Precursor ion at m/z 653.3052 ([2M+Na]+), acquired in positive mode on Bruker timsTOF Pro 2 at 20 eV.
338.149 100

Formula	C17H21N3O3
